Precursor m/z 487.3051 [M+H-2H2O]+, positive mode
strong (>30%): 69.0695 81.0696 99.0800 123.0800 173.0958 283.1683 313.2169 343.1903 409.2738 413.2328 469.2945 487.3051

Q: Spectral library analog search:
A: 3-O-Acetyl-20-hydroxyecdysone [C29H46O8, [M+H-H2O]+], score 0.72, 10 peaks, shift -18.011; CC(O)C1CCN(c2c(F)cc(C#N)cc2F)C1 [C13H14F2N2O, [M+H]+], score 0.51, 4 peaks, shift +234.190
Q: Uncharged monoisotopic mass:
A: 522.3193
Q: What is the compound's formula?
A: C29H46O8
Q: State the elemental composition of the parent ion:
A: C29H43O6+
Q: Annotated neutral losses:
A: H2O (water) to 469.2945
Q: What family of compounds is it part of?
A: Lipids and lipid-like molecules > Steroids and steroid derivatives
Q: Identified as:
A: 2-O-Acetyl-20-hydroxyecdysone
Q: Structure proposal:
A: CC(=O)OC1CC2(C)C(CC1O)C(=O)C=C1C2CCC2(C)C(C(C)(O)C(O)CCC(C)(C)O)CCC12O
Q: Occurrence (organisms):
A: Rhaponticum carthamoides
Q: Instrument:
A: Orbitrap ID-X, MSn scans merged into one pseudo-MS2
Q: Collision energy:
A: merged NCE 20/30/40/60
